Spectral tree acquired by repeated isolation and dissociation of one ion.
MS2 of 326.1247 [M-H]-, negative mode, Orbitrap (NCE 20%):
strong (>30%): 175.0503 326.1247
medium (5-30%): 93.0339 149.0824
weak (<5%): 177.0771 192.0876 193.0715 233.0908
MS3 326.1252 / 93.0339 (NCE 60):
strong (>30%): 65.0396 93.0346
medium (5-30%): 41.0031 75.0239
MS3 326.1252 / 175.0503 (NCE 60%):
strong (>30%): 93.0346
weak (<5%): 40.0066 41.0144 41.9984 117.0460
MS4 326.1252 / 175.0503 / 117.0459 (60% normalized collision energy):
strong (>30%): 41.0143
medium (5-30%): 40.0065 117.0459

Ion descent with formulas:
C16H16N5O3-, minus C10H11N5O2 gives C6H5O-
Formula: C16H17N5O3
Smiles: CC(C)n1nccc1-c1nnc(NC(=O)COc2ccccc2)o1
